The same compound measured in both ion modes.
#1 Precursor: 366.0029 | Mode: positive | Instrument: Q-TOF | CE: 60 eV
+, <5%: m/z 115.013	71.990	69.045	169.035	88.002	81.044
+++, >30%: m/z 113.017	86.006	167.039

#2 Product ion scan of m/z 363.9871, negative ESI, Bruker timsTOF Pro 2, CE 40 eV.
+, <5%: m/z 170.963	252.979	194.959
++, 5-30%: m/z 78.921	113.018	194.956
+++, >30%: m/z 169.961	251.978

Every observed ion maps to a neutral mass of 364.9956 from 366.0029 as [M+H]+; 364.9944 from 363.9871 as [M-H]-.
formula: C13H12BrN5OS
fragments: from the [M+H]+ precursor, 167.039 C6H7N4S+
smiles: Cc1cn2nc(NCC(=O)Nc3ccc(Br)cc3)sc2n1
name: N-(4-bromophenyl)-2-({6-methylimidazo[2,1-b][1,3,4]thiadiazol-2-yl}amino)acetamide
